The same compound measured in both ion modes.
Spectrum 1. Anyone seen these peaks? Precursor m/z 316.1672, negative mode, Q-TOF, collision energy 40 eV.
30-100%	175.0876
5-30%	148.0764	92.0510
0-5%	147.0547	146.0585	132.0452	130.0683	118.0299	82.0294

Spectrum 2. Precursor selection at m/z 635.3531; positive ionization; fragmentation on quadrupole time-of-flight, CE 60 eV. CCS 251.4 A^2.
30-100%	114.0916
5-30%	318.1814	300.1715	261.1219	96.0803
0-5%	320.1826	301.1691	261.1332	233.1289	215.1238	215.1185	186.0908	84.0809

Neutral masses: 317.1745 from 316.1672 as [M-H]-, 317.1729 from 635.3531 as [2M+H]+.
Formula	C17H23N3O3
Fragments	from the [M-H]- precursor, 175.0876 C10H11N2O-; 148.0764 C9H10NO-; 147.0547 C8H7N2O-; 92.0510 C6H6N-
Smiles	O=C(CN1CCCC(O)C1)Nc1cccc(C(=O)NC2CC2)c1
